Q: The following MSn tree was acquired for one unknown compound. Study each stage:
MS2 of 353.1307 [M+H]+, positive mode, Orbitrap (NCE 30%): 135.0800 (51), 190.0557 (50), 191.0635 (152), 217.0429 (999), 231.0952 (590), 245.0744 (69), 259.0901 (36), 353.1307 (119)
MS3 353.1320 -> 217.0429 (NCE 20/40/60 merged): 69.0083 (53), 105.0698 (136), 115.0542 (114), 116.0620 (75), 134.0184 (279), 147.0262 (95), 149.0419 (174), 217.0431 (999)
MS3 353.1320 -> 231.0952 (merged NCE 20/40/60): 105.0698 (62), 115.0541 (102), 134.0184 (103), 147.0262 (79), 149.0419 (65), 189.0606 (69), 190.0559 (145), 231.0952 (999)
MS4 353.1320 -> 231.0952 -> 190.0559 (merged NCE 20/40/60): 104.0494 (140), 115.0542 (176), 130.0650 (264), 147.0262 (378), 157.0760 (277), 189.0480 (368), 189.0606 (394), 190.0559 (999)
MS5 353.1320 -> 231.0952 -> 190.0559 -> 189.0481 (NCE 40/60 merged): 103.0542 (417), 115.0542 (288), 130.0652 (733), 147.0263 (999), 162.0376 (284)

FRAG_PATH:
C20H21N2O2S+ -(C9H12O)-> C11H9N2OS+
C20H21N2O2S+ -(C7H6O2)-> C13H15N2S+ -(C3H5)-> C10H10N2S+ -(H)-> C10H9N2S+
Q: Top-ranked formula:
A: C20H20N2O2S
Q: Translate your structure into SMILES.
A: CCC(Oc1ccccc1)C(=O)Nc1nc(-c2ccccc2)c(C)s1
